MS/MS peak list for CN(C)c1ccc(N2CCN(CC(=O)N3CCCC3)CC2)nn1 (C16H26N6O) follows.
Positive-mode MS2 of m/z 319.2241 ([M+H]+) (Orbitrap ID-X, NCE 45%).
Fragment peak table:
Big peaks [30-100%]: 165.114 [C8H13N4+]. Mid-size peaks [5-30%]: 220.156 [C11H18N5+]; 139.098 [C6H11N4+]; 122.071 [C6H8N3+]; 191.129 [C10H15N4+]; 82.065 [C5H8N+]; 163.098 [C8H11N4+]. Small peaks [0-5%]: 84.081 [C5H10N+]; 319.225 [C16H27N6O+].
